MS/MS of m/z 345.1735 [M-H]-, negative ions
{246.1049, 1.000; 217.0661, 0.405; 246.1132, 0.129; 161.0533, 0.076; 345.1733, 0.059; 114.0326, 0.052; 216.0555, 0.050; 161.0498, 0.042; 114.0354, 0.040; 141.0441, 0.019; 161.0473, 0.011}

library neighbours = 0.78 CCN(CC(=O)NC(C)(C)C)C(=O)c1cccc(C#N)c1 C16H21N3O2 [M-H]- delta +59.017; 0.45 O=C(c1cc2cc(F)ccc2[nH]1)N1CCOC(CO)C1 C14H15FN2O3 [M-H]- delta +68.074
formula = C18H23FN4O2
fragments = 246.1049 C13H13FN3O-, 161.0533 C9H6FN2-
rdbe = 9
smiles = CCN(CC(=O)NC(C)(C)C)C(=O)c1ccc(-n2cccn2)c(F)c1
name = N-tert-butyl-2-{N-ethyl-1-[3-fluoro-4-(1H-pyrazol-1-yl)phenyl]formamido}acetamide
instrument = Bruker timsTOF Pro 2
collision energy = stepped 20/40/60 eV
ccs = 186.3
